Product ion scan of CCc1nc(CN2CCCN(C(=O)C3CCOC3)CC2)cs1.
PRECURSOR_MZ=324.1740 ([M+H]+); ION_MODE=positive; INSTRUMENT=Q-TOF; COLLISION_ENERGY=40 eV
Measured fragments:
126.038 = 100 = C6H8NS+
70.995 = 17
156.102 = 9 = C8H14NO2+
226.138 = 4 = C11H20N3S+
99.044 = 2 = C5H7O2+
182.118 = 2 = C10H16NO2+
